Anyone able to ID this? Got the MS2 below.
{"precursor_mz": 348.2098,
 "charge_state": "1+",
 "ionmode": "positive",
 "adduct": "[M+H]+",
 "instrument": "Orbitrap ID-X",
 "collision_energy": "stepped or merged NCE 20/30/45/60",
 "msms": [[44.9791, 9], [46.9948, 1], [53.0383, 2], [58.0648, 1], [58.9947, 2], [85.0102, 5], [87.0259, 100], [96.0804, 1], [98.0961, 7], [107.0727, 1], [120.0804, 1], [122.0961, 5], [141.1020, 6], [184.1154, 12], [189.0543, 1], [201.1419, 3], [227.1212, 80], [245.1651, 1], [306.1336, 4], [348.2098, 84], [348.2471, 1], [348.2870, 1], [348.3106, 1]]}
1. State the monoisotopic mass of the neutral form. 347.2031
2. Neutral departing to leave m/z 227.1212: C8H11N
3. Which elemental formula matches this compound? C19H29N3OS
4. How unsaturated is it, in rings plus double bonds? 7
5. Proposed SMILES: Cc1ccc(NC(=O)NCC2CCN(C3CCSC3)CC2)cc1C
